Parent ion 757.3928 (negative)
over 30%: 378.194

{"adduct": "[2M-H]-", "neutral_mass": "379.2008", "formula": "C21H25N5O2", "fragments": "378.194 C21H24N5O2-", "instrument": "Bruker timsTOF Pro 2", "collision_energy": "20 eV", "ccs": "274.4"}
